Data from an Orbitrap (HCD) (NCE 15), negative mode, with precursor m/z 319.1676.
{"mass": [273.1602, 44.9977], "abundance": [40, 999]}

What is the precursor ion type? [M+HCOO]-. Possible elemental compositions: C13H23FN2O3 (+0.5 ppm), C14H27O3P (-1.4 ppm), C15H27ClO2 (-2.0 ppm), C9H22N8S (+2.1 ppm), C16H22N2O2 (+4.6 ppm). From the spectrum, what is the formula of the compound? C16H22N2O2. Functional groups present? amide; lactam; benzene ring. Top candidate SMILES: c1(C)cccc(C)c1CCNC(=O)C1CCNC(=O)C1.
